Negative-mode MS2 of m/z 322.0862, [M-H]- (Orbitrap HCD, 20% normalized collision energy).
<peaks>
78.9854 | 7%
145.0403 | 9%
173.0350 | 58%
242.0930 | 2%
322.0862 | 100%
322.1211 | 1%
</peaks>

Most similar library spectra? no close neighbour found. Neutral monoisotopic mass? 323.0940. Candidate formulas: C17H13F4NO (+0.5 ppm), C14H17N3O4S (-1.5 ppm), C22H13NO2 (-3.6 ppm); 32 CHNOPSFCl formulas within 5 ppm. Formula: C14H17N3O4S. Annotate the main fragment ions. 173.0350 C9H5N2O2-, 145.0403 C8H5N2O-, 78.9854 CH3O2S-. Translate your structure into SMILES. CS(=O)(=O)C1CCN(C(=O)Cn2c(=O)[nH]c3ccccc32)C1.
